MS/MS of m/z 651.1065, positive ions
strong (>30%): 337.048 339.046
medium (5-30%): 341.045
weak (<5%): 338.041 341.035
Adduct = [2M+Na]+
Neutral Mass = 314.0589
Formula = C14H16Cl2N2O2
Rdbe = 7
Instrument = Bruker timsTOF Pro 2
Collision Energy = 20/40/60 eV combined
Ccs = 235.1
